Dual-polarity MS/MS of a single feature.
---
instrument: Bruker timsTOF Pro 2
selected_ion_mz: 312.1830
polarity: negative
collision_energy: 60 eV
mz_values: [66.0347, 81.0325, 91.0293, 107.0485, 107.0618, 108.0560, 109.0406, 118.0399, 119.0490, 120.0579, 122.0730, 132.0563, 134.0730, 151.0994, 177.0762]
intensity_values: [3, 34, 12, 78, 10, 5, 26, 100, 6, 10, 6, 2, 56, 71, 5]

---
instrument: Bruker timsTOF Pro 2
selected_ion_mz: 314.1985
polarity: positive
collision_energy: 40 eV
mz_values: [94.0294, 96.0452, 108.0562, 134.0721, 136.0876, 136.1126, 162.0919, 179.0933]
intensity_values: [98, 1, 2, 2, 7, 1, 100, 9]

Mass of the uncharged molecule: 313.1903 from 312.1830 as [M-H]-; 313.1912 from 314.1985 as [M+H]+.
Neutral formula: C17H23N5O. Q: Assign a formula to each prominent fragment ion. from the [M+H]+ precursor, 179.0933 C8H11N4O+; 162.0919 C10H12NO+; 136.0876 C7H10N3+; 94.0294 C5H4NO+. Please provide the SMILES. n1[nH]cnc1C1CCCCN1C(=O)c1cccn1C1CCCC1.
